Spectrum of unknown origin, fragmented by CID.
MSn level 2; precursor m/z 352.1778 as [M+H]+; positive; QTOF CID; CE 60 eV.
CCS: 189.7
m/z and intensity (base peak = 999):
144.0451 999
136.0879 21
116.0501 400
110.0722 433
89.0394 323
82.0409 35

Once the [M+H]+ adduct is accounted for, M = 352.1778 - 1.0073 = 351.1705 Da.
Accurate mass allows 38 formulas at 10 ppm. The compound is C19H21N5O2 (+2.8 ppm, 12 rings plus double bonds).
How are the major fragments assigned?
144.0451 C9H6NO+, loss of C10H16N4O
116.0501 C8H6N+, loss of C11H16N4O2
110.0722 C5H8N3+, loss of C14H14N2O2
82.0409 C3H4N3+, loss of C16H18N2O2
Likely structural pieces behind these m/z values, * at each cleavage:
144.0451 *C(=O)c1cc2ccccc2[nH]1
116.0501 *c1cc2ccccc2[nH]1
110.0722 *c1nnc2n1CCC2
Annotated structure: 2-[(2S,4R)-4-methoxy-2-{5H,6H,7H-pyrrolo[2,1-c][1,2,4]triazol-3-yl}pyrrolidine-1-carbonyl]-1H-indole (C19H21N5O2), O(C)C1CC(c2nnc3n2CCC3)N(C(=O)c2cc3ccccc3[nH]2)C1
Stereochemistry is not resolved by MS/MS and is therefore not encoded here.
